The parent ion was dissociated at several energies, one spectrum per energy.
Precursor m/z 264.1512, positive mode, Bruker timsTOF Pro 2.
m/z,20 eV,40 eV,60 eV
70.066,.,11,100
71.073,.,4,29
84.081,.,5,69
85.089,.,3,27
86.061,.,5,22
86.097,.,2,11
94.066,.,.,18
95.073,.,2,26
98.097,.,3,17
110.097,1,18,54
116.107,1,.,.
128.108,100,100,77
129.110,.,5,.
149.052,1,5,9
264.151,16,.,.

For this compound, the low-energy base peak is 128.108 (C7H14NO+) and the high-energy base peak is 70.066 (C4H8N+).
- How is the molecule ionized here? [M+H]+
- Formula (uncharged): C14H18FN3O
- SMILES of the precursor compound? CC1CN(Cc2nc3c(F)cccc3[nH]2)CC(C)O1
